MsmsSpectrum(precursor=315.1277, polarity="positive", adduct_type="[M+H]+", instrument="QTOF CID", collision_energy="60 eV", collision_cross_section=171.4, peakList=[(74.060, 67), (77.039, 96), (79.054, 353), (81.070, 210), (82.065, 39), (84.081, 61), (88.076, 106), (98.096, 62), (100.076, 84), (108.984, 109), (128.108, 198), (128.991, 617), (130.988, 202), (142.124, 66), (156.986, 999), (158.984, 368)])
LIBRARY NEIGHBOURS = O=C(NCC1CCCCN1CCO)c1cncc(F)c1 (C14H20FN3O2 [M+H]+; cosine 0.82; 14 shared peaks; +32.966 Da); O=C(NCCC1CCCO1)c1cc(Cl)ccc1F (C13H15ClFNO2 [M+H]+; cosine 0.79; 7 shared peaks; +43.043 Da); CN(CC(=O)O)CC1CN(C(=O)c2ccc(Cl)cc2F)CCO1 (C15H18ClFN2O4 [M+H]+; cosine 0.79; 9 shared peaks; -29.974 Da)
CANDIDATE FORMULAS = C15H20ClFN2O2 (+2.2 ppm), C13H16F6N2 (-4.3 ppm), C21H15FN2 (-4.8 ppm), C13H24F2O2S2 (+5.9 ppm); 44 CHNOPSFCl formulas within 10 ppm
FORMULA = C15H20ClFN2O2
PRECURSOR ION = C15H21ClFN2O2+
FRAGMENTS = 156.986 C7H3ClFO+; 128.991 C6H3ClF+; 128.108 C7H14NO+; 81.070 C6H9+; 79.054 C6H7+
SMILES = O=C(NCC1CCCCN1CCO)c1cccc(Cl)c1F
